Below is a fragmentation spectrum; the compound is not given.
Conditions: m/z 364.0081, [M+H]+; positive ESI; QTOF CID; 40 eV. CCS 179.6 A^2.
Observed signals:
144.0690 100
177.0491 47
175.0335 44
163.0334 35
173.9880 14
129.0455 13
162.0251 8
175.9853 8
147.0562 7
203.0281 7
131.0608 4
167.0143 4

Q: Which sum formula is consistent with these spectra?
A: C16H11Cl2N3OS
Q: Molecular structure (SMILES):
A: Clc1cccc(Cl)c1NC(=O)CSc1ncnc2ccccc12
